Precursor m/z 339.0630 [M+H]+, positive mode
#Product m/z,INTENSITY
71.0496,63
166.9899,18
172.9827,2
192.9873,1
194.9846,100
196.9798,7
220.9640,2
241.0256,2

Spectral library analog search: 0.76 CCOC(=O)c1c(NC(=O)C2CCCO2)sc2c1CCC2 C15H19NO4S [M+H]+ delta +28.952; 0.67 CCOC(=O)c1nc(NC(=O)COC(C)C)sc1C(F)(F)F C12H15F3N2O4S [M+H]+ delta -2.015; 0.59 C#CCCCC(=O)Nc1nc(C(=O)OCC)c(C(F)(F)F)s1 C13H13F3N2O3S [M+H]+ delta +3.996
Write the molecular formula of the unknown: C12H13F3N2O4S
Annotate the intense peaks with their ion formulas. 194.9846 C5H2F3N2OS+, 71.0496 C4H7O+
Structure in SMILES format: CCOC(=O)c1nc(NC(=O)C2CCCO2)sc1C(F)(F)F
Instrument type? Bruker timsTOF Pro 2
Which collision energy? 40 eV
CCS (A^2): 169.0
